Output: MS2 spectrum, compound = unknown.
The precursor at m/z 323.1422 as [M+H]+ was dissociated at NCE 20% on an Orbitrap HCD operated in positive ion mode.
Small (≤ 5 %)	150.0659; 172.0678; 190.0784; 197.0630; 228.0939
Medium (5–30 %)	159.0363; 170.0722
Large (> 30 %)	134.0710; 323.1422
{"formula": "C14H16F2N6O", "groups": "amide, pyrazole", "smiles": "CN(C(=O)c1cn(C)nc1C(F)F)C1CN(c2cnccn2)C1"}
